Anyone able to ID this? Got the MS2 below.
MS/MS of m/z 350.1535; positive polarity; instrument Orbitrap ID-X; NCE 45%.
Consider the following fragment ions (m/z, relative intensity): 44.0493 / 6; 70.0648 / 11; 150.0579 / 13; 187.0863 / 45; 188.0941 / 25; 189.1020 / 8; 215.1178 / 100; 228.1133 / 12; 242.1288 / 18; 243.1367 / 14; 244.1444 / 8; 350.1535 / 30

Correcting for [M+H]+, the parent compound comes out at 350.1535 - 1.0073 = 349.1462 Da.
32 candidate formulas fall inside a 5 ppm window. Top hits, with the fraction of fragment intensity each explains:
C15H17F2N7O -0.1 ppm, 100%
C9H25ClFN7O2S -0.2 ppm, 87%
C17H23N3O3S +0.6 ppm, 100%
C17H21ClFN5 -2.1 ppm, 95%
NOTE: C17H23N3O3S and C15H17F2N7O tie on coverage -> reporting C17H23N3O3S (+0.6 ppm, RDBE 8)
Subformula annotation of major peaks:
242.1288 C14H16N3O+, loss of C3H8O2S
215.1178 C13H15N2O+, loss of C4H9NO2S
188.0941 C11H12N2O+, loss of C6H12NO2S
187.0863 C11H11N2O+, loss of C6H13NO2S
150.0579 C5H12NO2S+, loss of C12H12N2O
Suggested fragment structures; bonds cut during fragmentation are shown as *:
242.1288 *N1CCCn2nc(-c3cccc(OC)c3)cc2C1
The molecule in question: 2-(3-METHOXYPHENYL)-5-(PROPANE-1-SULFONYL)-4H,5H,6H,7H,8H-PYRAZOLO[1,5-A][1,4]DIAZEPINE (C17H23N3O3S), SMILES CCCS(=O)(=O)N1CCCn2nc(-c3cccc(OC)c3)cc2C1.
